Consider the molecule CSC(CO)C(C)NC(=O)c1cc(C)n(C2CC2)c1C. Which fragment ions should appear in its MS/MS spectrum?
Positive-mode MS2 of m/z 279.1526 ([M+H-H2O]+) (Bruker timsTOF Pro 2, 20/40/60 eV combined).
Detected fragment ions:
large (over 30%) | 162.0922 [C10H12NO+]; 279.1531 [C15H23N2OS+]
medium (5 to 30%) | 91.0549 [C7H7+]; 120.0452 [C7H6NO+]; 121.0528 [C7H7NO+]
small (up to 5%) | 77.0389 [C6H5+]; 93.0584 [C6H7N+]; 94.0648 [C6H8N+]; 119.0734 [C8H9N+]; 122.0612 [C7H8NO+]; 134.0969 [C9H12N+]
CCS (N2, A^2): 166.6
